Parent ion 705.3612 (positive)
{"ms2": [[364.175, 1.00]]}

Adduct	[2M+Na]+
Neutral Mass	341.1852
Formula	C18H23N5O2
Fragments	364.175 C18H23N5NaO2+
Rdbe	10
Instrument	Bruker timsTOF Pro 2
Collision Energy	40 eV
Ccs	257.6
